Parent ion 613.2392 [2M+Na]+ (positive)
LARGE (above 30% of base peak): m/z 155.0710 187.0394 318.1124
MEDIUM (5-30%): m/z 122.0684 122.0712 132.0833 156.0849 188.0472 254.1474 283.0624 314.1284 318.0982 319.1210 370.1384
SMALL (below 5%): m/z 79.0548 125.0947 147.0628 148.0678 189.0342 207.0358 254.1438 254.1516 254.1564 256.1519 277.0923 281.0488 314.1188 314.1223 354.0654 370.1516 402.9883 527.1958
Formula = C15H21NO3S
Smiles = Cc1cccc2c1N(S(=O)(=O)CCC1CCCO1)CC2
Instrument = Bruker timsTOF Pro 2
Collision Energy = 60 eV
Ccs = 235.0
